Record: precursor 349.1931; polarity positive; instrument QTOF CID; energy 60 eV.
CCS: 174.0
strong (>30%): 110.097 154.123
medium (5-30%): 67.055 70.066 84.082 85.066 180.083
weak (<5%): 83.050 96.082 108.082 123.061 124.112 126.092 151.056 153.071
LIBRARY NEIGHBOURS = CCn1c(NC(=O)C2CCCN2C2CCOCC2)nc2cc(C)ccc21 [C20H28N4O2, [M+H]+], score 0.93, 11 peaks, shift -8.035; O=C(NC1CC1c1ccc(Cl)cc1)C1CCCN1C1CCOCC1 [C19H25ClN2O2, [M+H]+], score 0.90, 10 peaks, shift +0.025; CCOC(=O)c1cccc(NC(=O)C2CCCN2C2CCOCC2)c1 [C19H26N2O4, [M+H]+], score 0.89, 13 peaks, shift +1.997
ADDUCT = [M+H]+
FORMULA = C19H25FN2O3
SMILES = O=C(C1CCCN1C1CCOCC1)N1CCOc2cccc(F)c2C1
NAME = 6-fluoro-4-[1-(oxan-4-yl)pyrrolidine-2-carbonyl]-2,3,4,5-tetrahydro-1,4-benzoxazepine
